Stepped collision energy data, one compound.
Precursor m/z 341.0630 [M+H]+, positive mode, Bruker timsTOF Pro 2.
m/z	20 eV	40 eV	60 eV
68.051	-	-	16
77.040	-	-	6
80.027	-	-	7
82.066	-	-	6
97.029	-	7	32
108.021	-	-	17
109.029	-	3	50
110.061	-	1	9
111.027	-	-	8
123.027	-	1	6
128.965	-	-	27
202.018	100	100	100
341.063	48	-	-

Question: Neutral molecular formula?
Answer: C14H16N2O4S2
Question: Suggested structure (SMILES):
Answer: CNS(=O)(=O)c1cc(C(=O)N2CCc3sccc3C2)c(C)o1
Question: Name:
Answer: N,5-dimethyl-4-{4H,5H,6H,7H-thieno[3,2-c]pyridine-5-carbonyl}furan-2-sulfonamide
